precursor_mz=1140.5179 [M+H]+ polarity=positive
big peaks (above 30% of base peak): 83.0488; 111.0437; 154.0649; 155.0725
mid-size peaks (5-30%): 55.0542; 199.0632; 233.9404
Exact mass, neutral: 1139.5120
What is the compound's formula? C20H14I6N2O6
Proposed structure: O=C(CCCCC(=O)Nc1c(I)cc(I)c(C(=O)O)c1I)Nc1c(I)cc(I)c(C(=O)O)c1I
Identify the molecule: Iodipamide
Instrument: Orbitrap ID-X, MSn scans merged into one pseudo-MS2
Which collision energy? stepped or merged NCE 15/20/40/60
